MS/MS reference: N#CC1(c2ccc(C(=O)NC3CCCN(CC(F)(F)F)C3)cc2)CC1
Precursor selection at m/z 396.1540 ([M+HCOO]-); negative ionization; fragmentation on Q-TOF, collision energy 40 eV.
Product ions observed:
141.0830 4
142.0662 26
185.0724 3
211.0873 2
227.0641 4
252.0575 7
265.0673 3
267.0808 7
290.1302 13
308.1231 3
310.1356 29
330.1418 100
350.1469 6
Collision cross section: 213.4
